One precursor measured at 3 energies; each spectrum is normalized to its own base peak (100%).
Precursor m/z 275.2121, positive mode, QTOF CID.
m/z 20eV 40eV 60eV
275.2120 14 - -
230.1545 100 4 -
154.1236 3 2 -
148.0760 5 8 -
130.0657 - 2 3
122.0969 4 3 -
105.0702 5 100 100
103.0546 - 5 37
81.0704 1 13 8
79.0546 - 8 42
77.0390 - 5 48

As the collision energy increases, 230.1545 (C15H20NO+) gives way to 105.0702 (C8H9+) as the dominant ion.
What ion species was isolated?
[M+H]+
Interpreted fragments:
230.1545 C15H20NO+, 105.0702 C8H9+, 103.0546 C8H7+, 81.0704 C6H9+, 79.0546 C6H7+, 77.0390 C6H5+
Formula:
C17H26N2O
Best-matching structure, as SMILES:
C(Cc1ccccc1)NC(=O)C1CCCC(N(C)C)C1
Library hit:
3-(dimethylamino)-N-(2-phenylethyl)cyclohexane-1-carboxamide
